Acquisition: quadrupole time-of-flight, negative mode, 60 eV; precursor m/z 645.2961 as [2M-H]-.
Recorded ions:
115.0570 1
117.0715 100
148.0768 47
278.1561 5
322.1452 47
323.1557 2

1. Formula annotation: C20H21NO3
2. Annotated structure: Cc1cccc(C(=O)N2CC(C(=O)O)C(c3ccccc3)C2)c1C
3. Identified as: rac-(3R,4R)-1-(2,3-dimethylbenzoyl)-4-phenylpyrrolidine-3-carboxylic acid
